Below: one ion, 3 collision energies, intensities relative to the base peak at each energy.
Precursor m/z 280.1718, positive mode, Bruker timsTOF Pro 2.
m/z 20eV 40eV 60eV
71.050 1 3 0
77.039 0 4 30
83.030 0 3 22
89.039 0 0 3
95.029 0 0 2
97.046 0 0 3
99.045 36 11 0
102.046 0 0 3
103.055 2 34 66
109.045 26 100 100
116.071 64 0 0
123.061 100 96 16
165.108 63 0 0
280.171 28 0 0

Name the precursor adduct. [M+H]+. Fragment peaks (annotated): 165.108 C11H14F+, 116.071 C5H10NO2+, 109.045 C7H6F+, 99.045 C5H7O2+. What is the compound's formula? C16H22FNO2. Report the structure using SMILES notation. N(C(=O)C1CCOC1)C(c1cccc(F)c1)C(C)(C)C. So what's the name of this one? N-[1-(3-fluorophenyl)-2,2-dimethylpropyl]oxolane-3-carboxamide.
